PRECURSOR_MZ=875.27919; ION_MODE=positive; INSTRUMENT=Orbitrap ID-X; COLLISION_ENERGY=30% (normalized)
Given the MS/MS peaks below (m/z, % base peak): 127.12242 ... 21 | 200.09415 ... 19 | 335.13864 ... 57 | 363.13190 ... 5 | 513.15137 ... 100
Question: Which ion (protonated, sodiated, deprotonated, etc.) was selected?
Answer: [M+H]+
Question: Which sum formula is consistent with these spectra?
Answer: C47H44ClFN6O6S
Question: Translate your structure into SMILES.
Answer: COc1ccccc1-c1nccc(COc2ccccc2CC(Oc2ncnc3sc(-c4ccc(F)cc4)c(-c4ccc(OCCN5CCN(C)CC5)c(Cl)c4C)c23)C(=O)O)n1
